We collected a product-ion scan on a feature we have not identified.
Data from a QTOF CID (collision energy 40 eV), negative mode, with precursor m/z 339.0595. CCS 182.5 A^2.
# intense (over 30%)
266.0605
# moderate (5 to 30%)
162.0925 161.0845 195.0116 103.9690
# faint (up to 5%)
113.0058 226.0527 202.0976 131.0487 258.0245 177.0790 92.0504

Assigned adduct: [M-H]-. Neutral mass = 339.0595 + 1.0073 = 340.0668 Da.
Even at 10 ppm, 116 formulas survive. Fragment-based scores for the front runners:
C13H16N4O3S2 +1.2 ppm, 100%
C13H14ClFN6S -1.6 ppm, 100%
C9H12F3N6O3P +2.1 ppm, 100%
C10H17FN4O4S2 -2.2 ppm, 100%
C12H18ClFN2O4S +2.3 ppm, 100%
Rather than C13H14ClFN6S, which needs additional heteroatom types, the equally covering C13H16N4O3S2 is selected (+1.2 ppm, RDBE 8).
Sub-formulas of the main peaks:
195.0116 C9H7O3S-, loss of C4H8N4S
162.0925 C10H12NO-, loss of C3H3N3O2S2
113.0058 C5H5OS-, loss of C8H10N4O2S
Cleavage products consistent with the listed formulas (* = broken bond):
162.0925 *c1ccc(NC(=O)C(C)C)cc1
This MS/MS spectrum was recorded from Cc1nnc(NS(=O)(=O)c2ccc(NC(=O)C(C)C)cc2)s1, which has the formula C13H16N4O3S2.
